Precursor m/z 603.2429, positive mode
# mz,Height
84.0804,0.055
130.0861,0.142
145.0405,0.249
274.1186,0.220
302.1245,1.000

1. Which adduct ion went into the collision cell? [2M+H]+
2. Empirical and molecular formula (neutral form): C14H15N5O3
3. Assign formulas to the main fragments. 302.1245 C14H16N5O3+; 130.0861 C6H12NO2+; 84.0804 C5H10N+
4. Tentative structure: CC1(C(=O)O)CCN(C(=O)c2ccc(-n3cnnn3)cc2)C1
5. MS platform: Bruker timsTOF Pro 2
6. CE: 20 eV
7. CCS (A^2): 229.1
